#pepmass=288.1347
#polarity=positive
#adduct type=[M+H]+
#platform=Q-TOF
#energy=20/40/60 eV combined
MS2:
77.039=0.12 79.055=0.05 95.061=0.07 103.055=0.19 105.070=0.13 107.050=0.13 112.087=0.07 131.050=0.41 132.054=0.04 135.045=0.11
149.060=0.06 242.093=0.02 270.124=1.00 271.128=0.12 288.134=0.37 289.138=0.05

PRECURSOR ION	C15H18N3O3+
FRAGMENTS	270.124 C15H16N3O2+, 131.050 C9H7O+, 103.055 C8H7+
FORMULA	C15H17N3O3
SMILES	CCn1cc(NC(=O)CCc2ccc(C(=O)O)cc2)cn1
